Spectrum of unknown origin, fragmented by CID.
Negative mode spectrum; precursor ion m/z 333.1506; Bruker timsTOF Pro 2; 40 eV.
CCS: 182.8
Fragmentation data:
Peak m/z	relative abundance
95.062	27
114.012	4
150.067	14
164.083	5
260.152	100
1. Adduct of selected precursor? [M-H]-
2. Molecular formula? C15H22N6OS
3. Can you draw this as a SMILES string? Cc1cc(C)n(CC2CCCN2CC(=O)Nc2nnc(C)s2)n1
